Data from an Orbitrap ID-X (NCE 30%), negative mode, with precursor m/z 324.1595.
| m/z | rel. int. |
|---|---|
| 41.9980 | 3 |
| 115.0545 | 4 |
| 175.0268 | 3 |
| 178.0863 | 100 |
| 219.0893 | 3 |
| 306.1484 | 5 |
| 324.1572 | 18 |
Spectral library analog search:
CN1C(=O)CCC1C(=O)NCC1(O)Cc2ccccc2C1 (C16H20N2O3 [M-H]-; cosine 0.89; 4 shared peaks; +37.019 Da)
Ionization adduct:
[M-H]-
Enter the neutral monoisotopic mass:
325.1678
Give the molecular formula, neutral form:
C20H23NO3
MS2 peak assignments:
306.1484 C20H20NO2-, 219.0893 C12H13NO3-, 178.0863 C10H12NO2-, 175.0268 C9H5NO3-, 115.0545 C9H7-
Detected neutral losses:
H2O (water) to 306.1484
Structural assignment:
CC(C)Oc1ccc(C(=O)NCC2(O)Cc3ccccc3C2)cc1
